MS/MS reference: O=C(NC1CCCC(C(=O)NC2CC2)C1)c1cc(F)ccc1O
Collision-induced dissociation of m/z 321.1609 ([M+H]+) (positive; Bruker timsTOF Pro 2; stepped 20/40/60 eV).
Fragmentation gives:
strong (>30%): 126.0920 139.0196
medium (5-30%): 321.1617 264.1038 111.0245 83.0293 81.0701 183.1499
weak (<5%): 83.0856 79.0544 165.1391
